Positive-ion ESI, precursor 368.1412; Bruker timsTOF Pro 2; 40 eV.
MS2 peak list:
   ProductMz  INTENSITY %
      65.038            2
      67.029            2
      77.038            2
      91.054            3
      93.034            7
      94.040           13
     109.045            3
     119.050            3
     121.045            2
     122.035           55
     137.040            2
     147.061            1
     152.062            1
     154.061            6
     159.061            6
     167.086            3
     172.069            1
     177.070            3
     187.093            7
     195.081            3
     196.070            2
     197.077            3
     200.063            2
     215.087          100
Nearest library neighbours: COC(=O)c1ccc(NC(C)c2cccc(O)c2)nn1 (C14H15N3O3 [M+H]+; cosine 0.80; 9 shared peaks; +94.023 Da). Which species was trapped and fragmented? [M+H]+. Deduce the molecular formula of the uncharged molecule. C20H18FN3O3. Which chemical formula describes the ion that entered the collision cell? C20H19FN3O3+. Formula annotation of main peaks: 215.087 C14H12FO+; 187.093 C13H12F+; 159.061 C11H8F+; 154.061 C6H8N3O2+; 122.035 C5H4N3O+; 109.045 C7H6F+; 94.040 C4H4N3+; 93.034 C6H5O+. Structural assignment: COC(=O)c1ccc(NC(C)c2ccc(Oc3ccccc3)c(F)c2)nn1.
